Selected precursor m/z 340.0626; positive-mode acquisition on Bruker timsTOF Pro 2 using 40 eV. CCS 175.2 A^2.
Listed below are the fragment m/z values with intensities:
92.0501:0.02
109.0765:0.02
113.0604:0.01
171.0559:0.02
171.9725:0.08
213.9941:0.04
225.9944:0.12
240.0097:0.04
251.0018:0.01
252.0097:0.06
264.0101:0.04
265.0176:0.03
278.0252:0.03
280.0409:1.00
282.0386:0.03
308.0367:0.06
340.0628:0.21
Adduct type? [M+H]+. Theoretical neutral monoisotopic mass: 339.0541. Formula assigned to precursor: C15H16Cl2N3O2+. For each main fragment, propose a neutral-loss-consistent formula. 308.0367 C14H12Cl2N3O+, 280.0409 C13H12Cl2N3+, 278.0252 C13H10Cl2N3+, 264.0101 C12H8Cl2N3+, 252.0097 C11H8Cl2N3+, 240.0097 C10H8Cl2N3+, 225.9944 C9H6Cl2N3+, 213.9941 C8H6Cl2N3+. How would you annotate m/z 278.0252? C13H10Cl2N3+. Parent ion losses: CH4O (methanol) to 308.0367; C4H8O2 (C4H8O2) to 252.0097. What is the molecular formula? C15H15Cl2N3O2. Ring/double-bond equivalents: 9. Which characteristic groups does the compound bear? ester, methoxy, benzene ring, aryl chloride. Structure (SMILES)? COC(=O)C1CCc2nnc(-c3ccc(Cl)cc3Cl)n2CC1.
